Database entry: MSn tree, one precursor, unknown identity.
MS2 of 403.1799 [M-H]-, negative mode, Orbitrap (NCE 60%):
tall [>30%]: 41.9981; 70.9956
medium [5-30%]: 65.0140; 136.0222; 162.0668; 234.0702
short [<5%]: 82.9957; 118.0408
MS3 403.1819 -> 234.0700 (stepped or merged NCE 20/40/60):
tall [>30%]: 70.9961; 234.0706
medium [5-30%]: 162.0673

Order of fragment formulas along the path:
C20H27N4O3S- -(C9H15NO2)-> C11H12N3OS-
{"formula": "C20H28N4O3S", "smiles": "C1(C(O)CNC(=O)c2sc(-c3c(C)c(C)nn(C)c3=O)nc2C)CCCCC1"}
